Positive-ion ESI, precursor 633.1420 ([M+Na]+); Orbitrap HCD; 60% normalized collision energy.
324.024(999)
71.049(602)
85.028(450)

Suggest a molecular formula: C27H30O16. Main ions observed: 324.024 C15H9NaO7+, 85.028 C4H5O2+, 71.049 C4H7O+. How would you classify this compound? Flavonoid glycosides. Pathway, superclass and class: Shikimates and Phenylpropanoids; Flavonoids; Flavonols. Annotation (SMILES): CC1OC(OCC2OC(Oc3c(-c4ccc(O)c(O)c4)oc4cc(O)cc(O)c4c3=O)C(O)C(O)C2O)C(O)C(O)C1O. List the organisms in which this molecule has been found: Hypericum perforatum, Styphnolobium japonicum, Vitis vinifera, Ginkgo biloba, among others.
